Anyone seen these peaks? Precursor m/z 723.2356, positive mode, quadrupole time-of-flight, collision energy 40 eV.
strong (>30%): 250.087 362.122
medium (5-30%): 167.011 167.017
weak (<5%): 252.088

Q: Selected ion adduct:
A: [2M+H]+
Q: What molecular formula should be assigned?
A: C19H17F2NO4
Q: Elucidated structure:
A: O=C(O)c1ccc(C(=O)N2CCC(Oc3ccc(F)cc3)CC2)c(F)c1
